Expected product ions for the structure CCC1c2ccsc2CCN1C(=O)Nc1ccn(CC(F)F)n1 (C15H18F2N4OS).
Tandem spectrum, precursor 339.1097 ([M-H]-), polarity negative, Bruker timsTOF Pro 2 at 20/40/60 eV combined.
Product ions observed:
minor (0-5%)	108.021 / 172.032
moderate (5-30%)	78.036 / 81.034 / 106.041 / 126.047 / 192.049
major (30-100%)	146.053 / 339.109
